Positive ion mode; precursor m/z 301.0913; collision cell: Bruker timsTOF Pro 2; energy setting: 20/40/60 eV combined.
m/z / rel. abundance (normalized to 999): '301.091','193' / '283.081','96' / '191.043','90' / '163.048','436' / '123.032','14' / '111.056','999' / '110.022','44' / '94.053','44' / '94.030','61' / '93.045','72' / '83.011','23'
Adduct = [M+H]+
Neutral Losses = H2O (water) to 283.081
Formula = C12H11F3N4O2
Smiles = O=C(Cc1ccn(CC(F)(F)F)n1)Nc1ncccc1O
